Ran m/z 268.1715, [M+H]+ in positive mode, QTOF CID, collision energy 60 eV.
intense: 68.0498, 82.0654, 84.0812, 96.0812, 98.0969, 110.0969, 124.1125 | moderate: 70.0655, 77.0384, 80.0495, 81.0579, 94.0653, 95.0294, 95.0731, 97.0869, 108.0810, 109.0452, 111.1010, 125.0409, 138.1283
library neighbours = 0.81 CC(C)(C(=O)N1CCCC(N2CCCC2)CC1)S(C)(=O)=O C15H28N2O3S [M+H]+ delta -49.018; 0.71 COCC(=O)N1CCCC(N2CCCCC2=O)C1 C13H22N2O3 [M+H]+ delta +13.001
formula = C15H22FNO2
smiles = CCC(O)CN1CCC(Oc2cccc(F)c2)CC1
